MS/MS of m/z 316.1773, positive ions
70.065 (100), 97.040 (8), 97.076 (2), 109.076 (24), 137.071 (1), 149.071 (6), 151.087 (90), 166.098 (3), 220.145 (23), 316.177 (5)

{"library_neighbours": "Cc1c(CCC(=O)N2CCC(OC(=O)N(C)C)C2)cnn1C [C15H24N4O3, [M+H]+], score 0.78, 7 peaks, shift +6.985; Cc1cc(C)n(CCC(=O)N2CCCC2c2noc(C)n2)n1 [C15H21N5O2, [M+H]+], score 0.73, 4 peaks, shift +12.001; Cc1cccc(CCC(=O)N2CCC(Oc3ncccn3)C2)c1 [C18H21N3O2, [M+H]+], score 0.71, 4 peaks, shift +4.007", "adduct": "[M+H]+", "neutral_mass": "315.1695", "formula": "C16H21N5O2", "smiles": "Cc1n[nH]c(C)c1CCC(=O)N1CCC(Oc2cccnn2)C1", "instrument": "Orbitrap ID-X", "collision_energy": "NCE 30"}
